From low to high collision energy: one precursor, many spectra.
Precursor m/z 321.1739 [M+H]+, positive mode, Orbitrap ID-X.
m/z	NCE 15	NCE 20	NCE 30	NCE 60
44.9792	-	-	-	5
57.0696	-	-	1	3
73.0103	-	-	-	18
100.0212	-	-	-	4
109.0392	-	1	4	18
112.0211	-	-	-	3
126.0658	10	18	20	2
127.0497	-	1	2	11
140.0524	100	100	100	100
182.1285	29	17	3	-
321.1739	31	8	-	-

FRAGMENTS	182.1285 C9H16N3O+; 140.0524 C7H10NS+; 126.0658 C5H8N3O+; 109.0392 C5H5N2O+
FORMULA	C16H24N4OS
SMILES	c1(C)csc(C(C)(C)NC(=O)c2cc(C)n(C(C)(C)C)n2)n1
